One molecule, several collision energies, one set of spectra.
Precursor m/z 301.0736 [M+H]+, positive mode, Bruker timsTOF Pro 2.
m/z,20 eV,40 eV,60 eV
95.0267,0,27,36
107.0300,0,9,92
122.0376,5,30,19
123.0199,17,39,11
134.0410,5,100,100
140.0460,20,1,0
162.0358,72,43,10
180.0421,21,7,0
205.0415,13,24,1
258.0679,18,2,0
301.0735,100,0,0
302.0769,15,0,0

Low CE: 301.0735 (C14H10FN4O3+) most intense. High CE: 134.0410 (C8H5FN+) most intense.
Q: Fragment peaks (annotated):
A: 205.0415 C10H6FN2O2+, 162.0358 C9H5FNO+, 134.0410 C8H5FN+
Q: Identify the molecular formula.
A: C14H9FN4O3
Q: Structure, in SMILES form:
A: O=C(Nc1cc(-c2ccccc2F)no1)c1ccc(=O)[nH]n1
Q: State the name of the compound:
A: N-[3-(2-fluorophenyl)-1,2-oxazol-5-yl]-6-oxo-1,6-dihydropyridazine-3-carboxamide
